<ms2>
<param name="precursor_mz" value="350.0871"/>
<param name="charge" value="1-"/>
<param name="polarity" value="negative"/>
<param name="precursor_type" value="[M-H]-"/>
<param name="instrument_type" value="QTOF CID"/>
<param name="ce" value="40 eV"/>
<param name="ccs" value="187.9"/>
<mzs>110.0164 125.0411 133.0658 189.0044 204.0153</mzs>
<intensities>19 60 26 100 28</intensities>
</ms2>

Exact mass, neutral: 351.0941. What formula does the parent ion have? C17H17FNO4S-. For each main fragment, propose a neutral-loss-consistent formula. 204.0153 C7H7FNO3S-, 189.0044 C7H6FO3S-, 133.0658 C9H9O-, 125.0411 C7H6FO-. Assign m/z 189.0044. C7H6FO3S-. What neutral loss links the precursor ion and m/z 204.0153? C10H10O. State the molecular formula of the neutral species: C17H18FNO4S. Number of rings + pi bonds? 9. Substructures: methoxy, sulfonamide, benzene ring, aryl fluoride. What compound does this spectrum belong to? N-[(3,4-dihydro-2H-1-benzopyran-4-yl)methyl]-4-fluoro-3-methoxybenzene-1-sulfonamide. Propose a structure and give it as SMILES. COc1cc(S(=O)(=O)NCC2CCOc3ccccc32)ccc1F.
